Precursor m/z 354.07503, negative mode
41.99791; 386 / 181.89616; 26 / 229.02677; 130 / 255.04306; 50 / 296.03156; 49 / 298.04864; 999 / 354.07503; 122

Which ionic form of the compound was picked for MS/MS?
[M-H]-
Which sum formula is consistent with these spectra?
C17H14ClN5O2
Which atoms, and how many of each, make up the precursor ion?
C17H13ClN5O2-
Moieties:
alcohol; benzene ring; pyridine; pyrimidine; aryl chloride
Best-matching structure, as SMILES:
O=c1c2cnc3nc(-c4ccc(Cl)cc4)nn3c2ccn1CCCO
MS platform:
Orbitrap ID-X
CE:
merged NCE 20/30/60
